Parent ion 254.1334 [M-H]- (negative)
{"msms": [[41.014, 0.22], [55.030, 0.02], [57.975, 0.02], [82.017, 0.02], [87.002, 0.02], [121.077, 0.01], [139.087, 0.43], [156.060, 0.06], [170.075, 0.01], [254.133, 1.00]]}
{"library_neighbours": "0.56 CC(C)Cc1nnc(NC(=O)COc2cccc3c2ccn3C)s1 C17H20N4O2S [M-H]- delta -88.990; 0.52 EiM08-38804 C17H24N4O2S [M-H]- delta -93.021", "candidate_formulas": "C12H21N3OS (+0.6 ppm), C11H23ClFNO2 (+2.1 ppm), C10H23FNO3P (+2.8 ppm), C9H22FN3O2S (-3.9 ppm), C7H16F3N7 (-4.9 ppm); 6 CHNOPSFCl formulas within 5 ppm", "formula": "C12H21N3OS", "fragments": "156.060 C6H10N3S-", "smiles": "CC(C)(C)c1nsc(NCC2(O)CCCC2)n1", "instrument": "Orbitrap ID-X", "collision_energy": "merged NCE 20/45/60"}
